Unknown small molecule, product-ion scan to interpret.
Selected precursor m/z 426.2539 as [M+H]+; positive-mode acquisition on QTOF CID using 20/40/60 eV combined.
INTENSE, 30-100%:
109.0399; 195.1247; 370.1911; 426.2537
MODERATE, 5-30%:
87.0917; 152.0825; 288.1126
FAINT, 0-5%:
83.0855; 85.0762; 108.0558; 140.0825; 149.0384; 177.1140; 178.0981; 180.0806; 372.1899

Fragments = 370.1911 C16H28N5O3S+, 195.1247 C9H15N4O+, 152.0825 C7H10N3O+, 109.0399 C5H5N2O+, 87.0917 C4H11N2+
Neutral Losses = C4H8 (butene) to 370.1911
Formula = C20H35N5O3S
Groups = amide; sulfonamide; piperazine; pyrazole
Name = 4-(1-tert-butyl-5-methyl-1H-pyrazole-3-carbonyl)-N-cyclohexyl-N-methylpiperazine-1-sulfonamide
Smiles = O=S(=O)(N1CCN(C(=O)c2cc(C)n(C(C)(C)C)n2)CC1)N(C)C1CCCCC1
